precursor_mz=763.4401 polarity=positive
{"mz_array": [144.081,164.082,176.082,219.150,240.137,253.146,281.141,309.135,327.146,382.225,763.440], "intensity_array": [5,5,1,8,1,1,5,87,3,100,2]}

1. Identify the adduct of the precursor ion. [2M+H]+
2. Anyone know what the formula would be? C21H27N5O2
3. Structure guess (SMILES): Cc1ccc(NCc2cc(-c3cnn(C)c3C)no2)cc1C(=O)N(C)C(C)C
4. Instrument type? Bruker timsTOF Pro 2
5. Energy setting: 20/40/60 eV combined
6. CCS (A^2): 272.9
